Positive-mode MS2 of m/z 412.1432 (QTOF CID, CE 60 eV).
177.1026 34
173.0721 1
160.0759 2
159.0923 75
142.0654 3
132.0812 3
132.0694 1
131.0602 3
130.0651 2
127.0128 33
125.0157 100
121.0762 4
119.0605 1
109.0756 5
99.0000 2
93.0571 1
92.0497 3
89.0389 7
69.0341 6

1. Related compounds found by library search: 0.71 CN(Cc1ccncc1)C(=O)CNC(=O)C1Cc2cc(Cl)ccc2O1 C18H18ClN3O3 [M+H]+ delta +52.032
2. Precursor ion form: [M+H]+
3. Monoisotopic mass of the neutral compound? 411.1350
4. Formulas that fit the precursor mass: C18H23F2N5S2 (-0.9 ppm), C11H25Cl2F2N7O3 (-1.2 ppm), C22H22ClN3O3 (+2.3 ppm), C17H22ClF4N3O2 (+5.5 ppm), C14H29ClF3N3OS2 (-8.1 ppm); 164 CHNOPSFCl formulas within 10 ppm
5. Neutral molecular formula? C22H22ClN3O3
6. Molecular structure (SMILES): O=C1CC(C(=O)Nc2ccccc2N2CCCC2=O)CN1Cc1ccccc1Cl
